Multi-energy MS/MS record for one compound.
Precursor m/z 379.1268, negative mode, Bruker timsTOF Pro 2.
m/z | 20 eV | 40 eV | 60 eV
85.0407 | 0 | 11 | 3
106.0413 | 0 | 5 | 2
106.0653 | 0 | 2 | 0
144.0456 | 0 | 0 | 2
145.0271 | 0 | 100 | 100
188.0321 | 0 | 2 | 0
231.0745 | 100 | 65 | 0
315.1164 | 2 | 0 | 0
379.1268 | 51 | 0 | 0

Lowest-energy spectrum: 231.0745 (C10H10F3N2O-) on top. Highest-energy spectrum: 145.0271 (C7H4F3-) on top.
{"adduct": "[M-H]-", "fragments": "231.0745 C10H10F3N2O-; 145.0271 C7H4F3-; 85.0407 C3H5N2O-", "formula": "C19H19F3N2O3", "smiles": "O(C)c1ccc(CC(=O)NCCNC(=O)c2ccc(C(F)(F)F)cc2)cc1"}
